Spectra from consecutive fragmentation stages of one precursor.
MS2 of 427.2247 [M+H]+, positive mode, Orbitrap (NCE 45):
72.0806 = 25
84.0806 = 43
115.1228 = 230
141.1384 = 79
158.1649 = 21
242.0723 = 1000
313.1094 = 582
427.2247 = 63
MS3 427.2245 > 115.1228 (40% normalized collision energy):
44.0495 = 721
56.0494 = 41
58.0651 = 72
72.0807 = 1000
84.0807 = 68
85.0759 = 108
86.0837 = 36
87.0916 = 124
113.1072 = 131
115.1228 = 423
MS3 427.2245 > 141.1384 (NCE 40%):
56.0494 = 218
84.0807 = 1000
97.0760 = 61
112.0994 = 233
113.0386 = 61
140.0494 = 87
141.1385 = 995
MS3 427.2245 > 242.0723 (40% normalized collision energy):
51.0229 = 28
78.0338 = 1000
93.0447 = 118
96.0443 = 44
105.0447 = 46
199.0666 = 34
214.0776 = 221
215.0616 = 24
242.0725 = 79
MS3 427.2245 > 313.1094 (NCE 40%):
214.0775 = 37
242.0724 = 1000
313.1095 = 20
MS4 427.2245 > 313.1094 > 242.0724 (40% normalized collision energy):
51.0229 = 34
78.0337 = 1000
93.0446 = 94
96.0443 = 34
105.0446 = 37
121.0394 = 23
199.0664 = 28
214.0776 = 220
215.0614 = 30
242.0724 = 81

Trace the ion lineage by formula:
C22H28FN6O2+ -(C16H13FN4O2)-> C6H15N2+
C22H28FN6O2+ -(C14H11FN4O2)-> C8H17N2+
C22H28FN6O2+ -(C9H19N3O)-> C13H9FN3O+
C22H28FN6O2+ -(C6H14N2)-> C16H14FN4O2+ -(C3H5NO)-> C13H9FN3O+
1. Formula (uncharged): C22H27FN6O2
2. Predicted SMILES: CCN1CCN(CCNC(=O)Cn2c(=O)n(-c3ccc(F)cc3)c3ncccc32)CC1
3. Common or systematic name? N-[2-(4-ETHYLPIPERAZIN-1-YL)ETHYL]-2-[3-(4-FLUOROPHENYL)-2-OXO-1H,2H,3H-IMIDAZO[4,5-B]PYRIDIN-1-YL]ACETAMIDE
